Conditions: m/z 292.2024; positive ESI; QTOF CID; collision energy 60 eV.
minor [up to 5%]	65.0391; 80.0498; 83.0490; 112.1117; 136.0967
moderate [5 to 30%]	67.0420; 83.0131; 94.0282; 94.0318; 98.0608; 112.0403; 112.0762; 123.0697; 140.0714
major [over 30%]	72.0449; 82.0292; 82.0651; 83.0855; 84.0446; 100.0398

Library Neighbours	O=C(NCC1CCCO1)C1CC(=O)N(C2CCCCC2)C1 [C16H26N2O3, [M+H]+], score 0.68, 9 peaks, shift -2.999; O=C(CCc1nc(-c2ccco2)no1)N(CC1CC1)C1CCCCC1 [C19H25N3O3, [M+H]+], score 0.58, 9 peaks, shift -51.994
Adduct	[M+H]+
Formula	C16H25N3O2
Fragments	112.0403 C5H6NO2+, 100.0398 C4H6NO2+, 84.0446 C4H6NO+, 83.0855 C6H11+, 83.0131 C4H3O2+, 82.0651 C5H8N+, 82.0292 C4H4NO+, 72.0449 C3H6NO+
Smiles	CCC(CC#N)NC(=O)C1CC(=O)N(C2CCCCC2)C1
